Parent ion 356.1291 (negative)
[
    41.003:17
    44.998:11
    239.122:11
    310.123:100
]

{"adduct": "[M+HCOO]-", "formula": "C14H21N3O3S", "precursor_ion": "C15H22N3O5S-", "fragments": "310.123 C14H20N3O3S-; 41.003 C2HO-", "rdbe": "6", "smiles": "O=C(NCC1(N2CCOCC2)CCSCC1)c1ccno1", "instrument": "Orbitrap ID-X", "collision_energy": "stepped or merged NCE 15/20/60"}
